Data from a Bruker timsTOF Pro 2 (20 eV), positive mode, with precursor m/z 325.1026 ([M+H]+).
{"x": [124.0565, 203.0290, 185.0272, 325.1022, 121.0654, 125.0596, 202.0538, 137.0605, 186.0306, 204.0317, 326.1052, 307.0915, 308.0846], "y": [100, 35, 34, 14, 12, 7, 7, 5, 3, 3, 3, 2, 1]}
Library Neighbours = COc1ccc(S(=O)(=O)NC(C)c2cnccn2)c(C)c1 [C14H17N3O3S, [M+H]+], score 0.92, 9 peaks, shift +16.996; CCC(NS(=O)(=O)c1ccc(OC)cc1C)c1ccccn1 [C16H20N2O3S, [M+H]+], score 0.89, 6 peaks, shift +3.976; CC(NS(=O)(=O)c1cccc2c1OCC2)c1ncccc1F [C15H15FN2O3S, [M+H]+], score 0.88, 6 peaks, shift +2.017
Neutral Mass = 324.0944
Candidate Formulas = C15H15ClF2N4 (0.0 ppm), C23H13FO (+0.9 ppm), C15H17FN2O3S (+2.9 ppm), C23H16S (-6.0 ppm); 77 CHNOPSFCl formulas within 10 ppm
Formula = C15H17FN2O3S
Fragments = 202.0538 C8H12NO3S+; 185.0272 C8H9O3S+; 124.0565 C7H7FN+
Rdbe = 8
Smiles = c1ccnc(C(C)NS(=O)(=O)c2ccc(OC)cc2C)c1F
